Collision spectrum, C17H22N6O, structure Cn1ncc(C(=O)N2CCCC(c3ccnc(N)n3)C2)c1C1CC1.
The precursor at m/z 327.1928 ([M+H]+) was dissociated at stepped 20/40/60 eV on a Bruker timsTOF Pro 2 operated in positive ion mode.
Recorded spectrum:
# Dominant, >30%
149.0722 [C8H9N2O+] 121.0770 [C7H9N2+] 327.1929 [C17H23N6O+]
# Intermediate, 5-30%
205.1093 [C10H13N4O+] 94.0659 [C6H8N+] 105.0457 [C6H5N2+] 80.0503 [C5H6N+]
# Minor, <5%
106.0532 [C6H6N2+]
